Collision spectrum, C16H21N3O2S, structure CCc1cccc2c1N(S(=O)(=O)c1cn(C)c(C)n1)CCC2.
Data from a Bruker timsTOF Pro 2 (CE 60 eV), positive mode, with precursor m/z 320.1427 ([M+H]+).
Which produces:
117.058: 4%; 118.066: 4%; 129.070: 2%; 130.066: 14%; 131.073: 31%; 132.081: 13%; 144.081: 2%; 146.097: 100%; 160.113: 15%; 161.120: 10%
Ion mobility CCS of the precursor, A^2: 171.5
